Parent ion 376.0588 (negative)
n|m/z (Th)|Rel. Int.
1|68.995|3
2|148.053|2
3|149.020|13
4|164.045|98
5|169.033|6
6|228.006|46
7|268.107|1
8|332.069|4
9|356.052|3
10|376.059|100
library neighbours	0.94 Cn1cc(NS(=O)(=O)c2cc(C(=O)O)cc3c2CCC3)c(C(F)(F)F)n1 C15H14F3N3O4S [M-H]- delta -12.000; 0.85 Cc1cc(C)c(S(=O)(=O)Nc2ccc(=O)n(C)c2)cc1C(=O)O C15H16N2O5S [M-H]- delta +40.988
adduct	[M-H]-
candidate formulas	C16H12FN3O7 (+0.4 ppm), C14H14F3N3O4S (+1.0 ppm), C11H15N5O8S (+5.2 ppm), C10H16F4N5O2PS (-10.0 ppm); 156 CHNOPSFCl formulas within 10 ppm
formula	C14H14F3N3O4S
fragments	228.006 C5H5F3N3O2S-, 169.033 C8H9O2S-, 164.045 C5H5F3N3-
name	3,4-dimethyl-5-{[1-methyl-3-(trifluoromethyl)-1H-pyrazol-4-yl]sulfamoyl}benzoic acid
smiles	Cc1cc(C(=O)O)cc(S(=O)(=O)Nc2cn(C)nc2C(F)(F)F)c1C
instrument	Bruker timsTOF Pro 2
collision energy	20/40/60 eV combined
ccs	177.0
